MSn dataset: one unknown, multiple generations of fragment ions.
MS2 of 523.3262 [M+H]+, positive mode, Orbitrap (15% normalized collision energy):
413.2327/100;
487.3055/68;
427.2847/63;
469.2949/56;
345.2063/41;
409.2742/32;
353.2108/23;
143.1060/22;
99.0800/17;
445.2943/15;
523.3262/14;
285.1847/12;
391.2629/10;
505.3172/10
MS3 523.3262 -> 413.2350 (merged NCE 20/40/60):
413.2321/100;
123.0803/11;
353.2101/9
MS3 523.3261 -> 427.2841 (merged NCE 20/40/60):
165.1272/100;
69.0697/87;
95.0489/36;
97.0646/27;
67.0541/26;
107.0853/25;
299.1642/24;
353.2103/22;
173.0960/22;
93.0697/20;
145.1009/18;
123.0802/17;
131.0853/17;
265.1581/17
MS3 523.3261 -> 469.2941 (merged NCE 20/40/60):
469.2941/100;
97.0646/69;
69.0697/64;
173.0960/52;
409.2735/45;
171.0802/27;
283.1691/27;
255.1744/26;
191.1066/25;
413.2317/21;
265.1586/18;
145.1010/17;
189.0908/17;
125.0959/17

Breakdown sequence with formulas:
C29H47O8+ -(C4H14O3)-> C25H33O5+
C29H47O8+ -(C2H8O4)-> C27H39O4+
C29H47O8+ -(H6O3)-> C29H41O5+
1. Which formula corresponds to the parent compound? C29H46O8
2. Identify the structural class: Steroids and steroid derivatives
3. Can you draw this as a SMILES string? OC(C)(C(O)CCC(C)(C)O)C1CCC2(O)C3=CC(=O)C4CC(OC(C)=O)C(O)CC4(C)C3CCC12C
4. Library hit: 3-O-Acetyl-20-hydroxyecdysone
